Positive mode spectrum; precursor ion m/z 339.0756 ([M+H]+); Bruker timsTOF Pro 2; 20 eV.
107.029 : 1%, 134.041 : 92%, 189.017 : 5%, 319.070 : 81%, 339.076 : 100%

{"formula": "C16H10F4N2O2", "fragments": "319.070 C16H10F3N2O2+, 189.017 C8H4F3O2+", "smiles": "N#Cc1ccc(CNC(=O)c2ccccc2OC(F)(F)F)c(F)c1"}
